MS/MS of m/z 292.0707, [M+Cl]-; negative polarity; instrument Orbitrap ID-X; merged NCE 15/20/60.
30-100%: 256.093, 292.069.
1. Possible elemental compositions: C10H15N3O5 (+0.5 ppm), C16H13F2N (-1.2 ppm), C7H16FN3O6 (-3.9 ppm); 10 CHNOPSFCl formulas within 5 ppm
2. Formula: C10H15N3O5
3. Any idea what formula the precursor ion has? C10H15ClN3O5-
4. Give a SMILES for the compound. Cc1cn(C2OC(CO)C(O)C2O)c(=O)nc1N
5. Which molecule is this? 5-Methylcytidine
